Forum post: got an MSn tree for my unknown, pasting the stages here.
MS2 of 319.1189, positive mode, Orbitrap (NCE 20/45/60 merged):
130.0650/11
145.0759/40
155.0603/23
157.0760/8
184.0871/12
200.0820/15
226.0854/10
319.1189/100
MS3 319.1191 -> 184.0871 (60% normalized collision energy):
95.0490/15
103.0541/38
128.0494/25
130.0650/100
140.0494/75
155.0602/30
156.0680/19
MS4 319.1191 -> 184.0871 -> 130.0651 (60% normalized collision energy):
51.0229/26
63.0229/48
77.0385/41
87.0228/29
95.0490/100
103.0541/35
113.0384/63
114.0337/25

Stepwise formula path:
C18H15N4O2+ -(C7H5NO2)-> C11H10N3+ -(C2H2N2)-> C9H8N+
Adduct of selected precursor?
[M+H]+
Formula:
C18H14N4O2
So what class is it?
Substituted pyrroles
Translate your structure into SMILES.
Nc1cccc(-c2cc3c(Oc4cccc(O)c4)ncnc3[nH]2)c1
